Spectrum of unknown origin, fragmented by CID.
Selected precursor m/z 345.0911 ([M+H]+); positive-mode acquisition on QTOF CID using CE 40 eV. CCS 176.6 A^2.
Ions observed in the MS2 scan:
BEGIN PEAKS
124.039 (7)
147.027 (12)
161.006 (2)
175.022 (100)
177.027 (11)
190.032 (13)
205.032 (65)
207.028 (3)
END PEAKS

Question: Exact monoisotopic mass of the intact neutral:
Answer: 344.0831
Question: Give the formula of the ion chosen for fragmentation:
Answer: C17H17N2O4S+
Question: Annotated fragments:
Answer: 205.032 C11H9O2S+; 190.032 C10H8NOS+; 175.022 C10H7OS+; 147.027 C9H7S+; 124.039 C6H6NO2+
Question: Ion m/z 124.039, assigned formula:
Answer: C6H6NO2+
Question: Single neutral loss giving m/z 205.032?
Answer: C6H8N2O2
Question: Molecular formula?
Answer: C17H16N2O4S
Question: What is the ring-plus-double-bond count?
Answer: 11
Question: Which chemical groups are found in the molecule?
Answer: ester; amide; methoxy; benzene ring; thiophene
Question: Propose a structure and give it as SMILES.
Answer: COC(=O)c1sc2ccccc2c1CNC(=O)Cc1cc(C)on1
